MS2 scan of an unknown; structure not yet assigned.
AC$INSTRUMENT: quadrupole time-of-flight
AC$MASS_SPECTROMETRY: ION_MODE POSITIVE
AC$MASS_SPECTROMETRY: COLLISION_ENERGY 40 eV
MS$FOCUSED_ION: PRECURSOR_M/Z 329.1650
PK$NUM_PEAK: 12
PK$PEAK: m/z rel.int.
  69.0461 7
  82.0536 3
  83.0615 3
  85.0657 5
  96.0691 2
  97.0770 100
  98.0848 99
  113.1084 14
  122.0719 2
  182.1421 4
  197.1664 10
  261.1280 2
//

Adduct [M+H]+ -> M = 329.1650 - 1.0073 = 328.1577 Da
The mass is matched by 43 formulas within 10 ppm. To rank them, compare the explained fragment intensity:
C22H20N2O +0.5 ppm, 100%
C14H24N4O3S +2.5 ppm, 100%
C15H17FN8 +5.2 ppm, 100%
C16H25ClN2O3 +7.2 ppm, 100%
While C14H24N4O3S and C22H20N2O explain an equal share of the peaks, the assignment goes to C14H24N4O3S (+2.5 ppm, RDBE 5).
MS2 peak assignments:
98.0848 C5H10N2+, loss of C9H15N2O3S
97.0770 C5H9N2+, loss of C9H16N2O3S
85.0657 C5H9O+, loss of C9H16N4O2S
83.0615 C4H7N2+, loss of C10H18N2O3S
69.0461 C3H5N2+, loss of C11H20N2O3S
Structural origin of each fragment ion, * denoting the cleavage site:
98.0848 *C1CN(*)CCN1C
97.0770 *C1CN(*)CCN1C
85.0657 *C1CCCCO1
83.0615 *C(*)c1ncc[nH]1
These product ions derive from CN1CCN(S(=O)(=O)CC2CCCCO2)CC1c1ncc[nH]1, molecular formula C14H24N4O3S.
